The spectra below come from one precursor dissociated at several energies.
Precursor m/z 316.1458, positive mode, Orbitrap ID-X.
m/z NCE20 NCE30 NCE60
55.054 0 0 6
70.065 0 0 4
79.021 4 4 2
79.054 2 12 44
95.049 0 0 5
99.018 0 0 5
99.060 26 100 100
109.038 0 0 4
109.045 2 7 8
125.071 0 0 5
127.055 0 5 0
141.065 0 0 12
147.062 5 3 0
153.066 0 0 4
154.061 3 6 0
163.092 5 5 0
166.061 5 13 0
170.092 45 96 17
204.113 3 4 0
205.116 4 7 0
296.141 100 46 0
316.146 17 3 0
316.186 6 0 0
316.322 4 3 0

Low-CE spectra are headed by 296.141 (C14H19FN3O3+); high-CE spectra are headed by 99.060 (C6H8F+).
ADDUCT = [M+H]+
FRAGMENTS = 296.141 C14H19FN3O3+; 170.092 C7H12N3O2+; 166.061 C7H8N3O2+; 141.065 C6H9N2O2+; 99.060 C6H8F+; 79.054 C6H7+
FORMULA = C14H19F2N3O3
SMILES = O=C1NC(=O)C2(CCCN(C(=O)C3CCC(F)(F)CC3)C2)N1
